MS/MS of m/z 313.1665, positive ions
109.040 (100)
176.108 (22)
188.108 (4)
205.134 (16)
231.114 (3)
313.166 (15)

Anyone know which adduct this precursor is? [M+H]+
Monoisotopic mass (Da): 312.1586
Give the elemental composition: C17H20N4O2
Key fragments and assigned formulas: 205.134 C12H17N2O+, 188.108 C12H14NO+, 176.108 C11H14NO+, 109.040 C5H5N2O+
Neutral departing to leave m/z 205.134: C5H4N2O
Groups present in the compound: amide; lactam; benzene ring; pyrazole
Can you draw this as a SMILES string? Cc1[nH]ncc1C(=O)NCC1CC(=O)N(C)C1c1ccccc1
Proper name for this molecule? 5-methyl-N-{[(2R,3S)-1-methyl-5-oxo-2-phenylpyrrolidin-3-yl]methyl}-1H-pyrazole-4-carboxamide
Instrument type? Bruker timsTOF Pro 2
CE: 20 eV
Collision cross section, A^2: 176.4
